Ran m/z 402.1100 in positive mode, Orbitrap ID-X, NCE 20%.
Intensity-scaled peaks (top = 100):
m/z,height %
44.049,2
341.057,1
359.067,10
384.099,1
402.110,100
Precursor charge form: [M+H]+
Deduce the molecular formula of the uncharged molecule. C21H20ClNO5
Inferred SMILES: CN1CCC(c2c(O)cc(O)c3c(=O)cc(-c4ccccc4Cl)oc23)C1CO
Identity: riviciclib
